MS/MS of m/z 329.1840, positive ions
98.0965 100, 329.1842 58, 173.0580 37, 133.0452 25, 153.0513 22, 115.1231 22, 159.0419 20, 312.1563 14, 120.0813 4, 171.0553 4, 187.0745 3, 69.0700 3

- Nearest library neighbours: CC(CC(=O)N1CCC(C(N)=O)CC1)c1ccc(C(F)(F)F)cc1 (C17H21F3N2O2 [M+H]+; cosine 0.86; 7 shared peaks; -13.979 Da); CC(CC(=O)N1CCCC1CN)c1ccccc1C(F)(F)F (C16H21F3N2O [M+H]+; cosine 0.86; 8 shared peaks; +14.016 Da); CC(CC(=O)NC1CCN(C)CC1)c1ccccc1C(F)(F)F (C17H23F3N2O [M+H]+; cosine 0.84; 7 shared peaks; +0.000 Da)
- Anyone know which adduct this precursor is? [M+H]+
- Possible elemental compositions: C17H23F3N2O (+1.4 ppm), C11H25FN4O6 (+2.8 ppm), C14H30ClFN2OS (+4.8 ppm); 34 CHNOPSFCl formulas within 10 ppm
- Chemical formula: C17H23F3N2O
- Major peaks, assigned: 312.1563 C17H21F3NO+, 173.0580 C9H8F3+, 159.0419 C8H6F3+, 153.0513 C9H7F2+, 133.0452 C9H6F+, 120.0813 C8H10N+, 115.1231 C6H15N2+, 98.0965 C6H12N+
- What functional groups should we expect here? amide; primary amine; benzene ring; piperidine; trifluoromethyl
- Identify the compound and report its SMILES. CC(CC(=O)N1CCC(N)CC1C)c1cccc(C(F)(F)F)c1
- Instrument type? Bruker timsTOF Pro 2
- Collision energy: 20/40/60 eV combined
- Collision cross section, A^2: 172.1
